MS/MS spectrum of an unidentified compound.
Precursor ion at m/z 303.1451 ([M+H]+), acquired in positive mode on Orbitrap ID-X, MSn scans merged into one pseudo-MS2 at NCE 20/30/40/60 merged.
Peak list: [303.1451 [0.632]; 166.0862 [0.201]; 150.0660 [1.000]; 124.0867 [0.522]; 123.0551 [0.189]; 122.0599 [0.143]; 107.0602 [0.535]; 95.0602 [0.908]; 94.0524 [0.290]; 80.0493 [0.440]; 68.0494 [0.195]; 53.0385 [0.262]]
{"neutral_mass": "302.1379", "precursor_ion": "C15H19N4O3+", "formula": "C15H18N4O3", "groups": "methoxy; urea; benzene ring; imidazole", "smiles": "COc1ccc(NC(=O)N2CCc3nc[nH]c3C2)cc1OC", "name": "N-(3,4-DIMETHOXYPHENYL)-1H,4H,5H,6H,7H-IMIDAZO[4,5-C]PYRIDINE-5-CARBOXAMIDE"}
